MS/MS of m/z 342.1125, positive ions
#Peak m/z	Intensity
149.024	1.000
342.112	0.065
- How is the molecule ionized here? [M+H]+
- What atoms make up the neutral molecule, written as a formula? C14H19N3O5S
- Fragment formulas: 149.024 C8H5O3+
- Top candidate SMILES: CN(C)S(=O)(=O)N1CCN(C(=O)c2ccc3c(c2)OCO3)CC1
- Any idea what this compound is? 4-(1,3-dioxaindane-5-carbonyl)-N,N-dimethylpiperazine-1-sulfonamide
- Instrument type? Bruker timsTOF Pro 2
- CE: 20 eV
- Collision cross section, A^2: 174.3
